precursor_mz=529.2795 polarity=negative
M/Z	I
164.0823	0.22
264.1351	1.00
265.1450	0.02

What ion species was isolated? [2M-H]-
Neutral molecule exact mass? 265.1426
Which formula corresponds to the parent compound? C13H19N3O3
What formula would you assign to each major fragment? 264.1351 C13H18N3O3-; 164.0823 C8H10N3O-
Identify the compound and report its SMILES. CC(C)c1ncncc1C(=O)NCC(C)(C)C(=O)O
MS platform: Bruker timsTOF Pro 2
Collision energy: 40 eV
Collision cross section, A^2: 222.6
